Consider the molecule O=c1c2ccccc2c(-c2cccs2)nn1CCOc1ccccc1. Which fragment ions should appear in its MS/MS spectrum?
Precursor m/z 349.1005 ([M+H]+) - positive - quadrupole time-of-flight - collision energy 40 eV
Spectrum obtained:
strong (>30%): 130.0290 [C8H4NO+] 222.0792 238.0323 [C14H8NOS+] 255.0592 [C14H11N2OS+]
medium (5-30%): 97.0107 102.0339 153.0574 181.0527 193.0764 194.0840 210.0376 211.0866 214.0328 221.0713 228.0480 239.0294 [C13H7N2OS+] 240.0340 [C13H8N2OS+] 257.0578
weak (<5%): 195.0680 211.0334 [C12H7N2S+]
